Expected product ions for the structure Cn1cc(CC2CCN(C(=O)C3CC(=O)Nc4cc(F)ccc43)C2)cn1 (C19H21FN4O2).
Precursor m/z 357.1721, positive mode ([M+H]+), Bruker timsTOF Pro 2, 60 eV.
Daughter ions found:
above 30% of base peak | 146.041,164.052
5-30% | 95.061,126.035
below 5% | 109.046,136.057,137.109,149.108,154.041,166.135
Ion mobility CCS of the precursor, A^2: 175.9
